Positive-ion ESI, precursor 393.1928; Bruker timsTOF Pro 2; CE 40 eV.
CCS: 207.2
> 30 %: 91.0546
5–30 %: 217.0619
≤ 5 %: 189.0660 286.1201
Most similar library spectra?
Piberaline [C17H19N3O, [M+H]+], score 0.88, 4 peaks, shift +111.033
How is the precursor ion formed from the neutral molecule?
[M+H]+
Theoretical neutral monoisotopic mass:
392.1848
Formula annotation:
C22H24N4O3
Best-matching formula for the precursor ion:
C22H25N4O3+
Which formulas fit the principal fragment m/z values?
217.0619 C11H9N2O3+, 189.0660 C10H9N2O2+, 91.0546 C7H7+
Which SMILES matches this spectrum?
CCn1c(=O)[nH]c2cc(C(=O)N3CCN(Cc4ccccc4)CC3)ccc2c1=O
